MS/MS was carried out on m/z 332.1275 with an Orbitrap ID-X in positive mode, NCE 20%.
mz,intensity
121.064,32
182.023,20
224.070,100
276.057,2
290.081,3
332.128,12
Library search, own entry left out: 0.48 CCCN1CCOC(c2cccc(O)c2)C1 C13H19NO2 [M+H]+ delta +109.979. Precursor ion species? [M+H]+. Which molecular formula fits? C16H18ClN5O. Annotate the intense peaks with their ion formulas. 224.070 C9H11ClN5+; 182.023 C6H5ClN5+; 121.064 C8H9O+. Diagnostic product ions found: 121.064 = methoxybenzyl. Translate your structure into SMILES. COc1ccc(CNc2nc(Cl)nc3c2ncn3C(C)C)cc1.
